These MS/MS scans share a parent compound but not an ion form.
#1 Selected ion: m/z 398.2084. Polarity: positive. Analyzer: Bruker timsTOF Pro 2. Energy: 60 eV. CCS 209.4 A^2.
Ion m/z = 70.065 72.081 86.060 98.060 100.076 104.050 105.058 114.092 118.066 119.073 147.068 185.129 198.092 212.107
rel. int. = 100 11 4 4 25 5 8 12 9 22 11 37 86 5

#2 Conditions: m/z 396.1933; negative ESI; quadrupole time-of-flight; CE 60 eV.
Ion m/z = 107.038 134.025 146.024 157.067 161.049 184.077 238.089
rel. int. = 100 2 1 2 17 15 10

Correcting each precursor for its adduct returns 397.2011 from 398.2084 as [M+H]+, 397.2006 from 396.1933 as [M-H]-.
Question: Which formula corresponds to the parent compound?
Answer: C22H27N3O4
Question: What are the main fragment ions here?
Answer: from the [M+H]+ precursor, 198.092 C13H12NO+, 185.129 C9H17N2O2+, 119.073 C8H9N+, 100.076 C5H10NO+, 70.065 C4H8N+
Question: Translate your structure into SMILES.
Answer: CC(C(=O)Nc1ccc(Oc2ccccc2)cc1)N(C)CC(=O)N1CCOCC1
